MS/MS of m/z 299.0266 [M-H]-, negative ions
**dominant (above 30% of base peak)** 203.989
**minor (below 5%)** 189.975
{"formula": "C12H13ClN2O3S", "fragments": "203.989 C7H7ClNO2S-", "smiles": "c1oncc1CCNS(=O)(=O)c1ccc(C)c(Cl)c1", "instrument": "Bruker timsTOF Pro 2", "collision_energy": "20/40 eV combined", "ccs": "174.3"}
